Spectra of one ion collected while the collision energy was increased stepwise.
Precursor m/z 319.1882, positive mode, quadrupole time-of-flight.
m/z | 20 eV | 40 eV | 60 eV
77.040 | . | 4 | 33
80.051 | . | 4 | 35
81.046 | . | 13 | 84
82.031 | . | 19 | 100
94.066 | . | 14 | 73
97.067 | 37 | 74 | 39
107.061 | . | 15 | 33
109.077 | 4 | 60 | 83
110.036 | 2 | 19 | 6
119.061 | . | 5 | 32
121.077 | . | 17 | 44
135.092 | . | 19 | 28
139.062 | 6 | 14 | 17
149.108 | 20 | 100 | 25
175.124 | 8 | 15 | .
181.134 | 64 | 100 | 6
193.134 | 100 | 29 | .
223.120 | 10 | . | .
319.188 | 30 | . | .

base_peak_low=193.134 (C11H17N2O+); base_peak_high=82.031 (C4H4NO+)
ADDUCT: [M+H]+
FRAGMENTS: 193.134 C11H17N2O+; 181.134 C10H17N2O+; 175.124 C11H15N2+; 149.108 C9H13N2+; 139.062 C5H7N4O+; 135.092 C8H11N2+; 121.077 C7H9N2+; 119.061 C7H7N2+
FORMULA: C15H22N6O2
SMILES: CCn1cc(C2OCCCC2CNC(=O)c2cnnn2C)cn1
NAME: N-{[(2R,3S)-2-(1-ethyl-1H-pyrazol-4-yl)oxan-3-yl]methyl}-1-methyl-1H-1,2,3-triazole-5-carboxamide
